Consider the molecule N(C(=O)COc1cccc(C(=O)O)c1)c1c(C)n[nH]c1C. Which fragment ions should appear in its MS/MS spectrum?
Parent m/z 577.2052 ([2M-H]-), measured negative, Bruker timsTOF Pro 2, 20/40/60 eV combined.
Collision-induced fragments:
(186.103 39) [C11H12N3-] (230.092 11) [C12H12N3O2-] (244.110 10) [C13H14N3O2-] (288.100 100) [C14H14N3O4-]
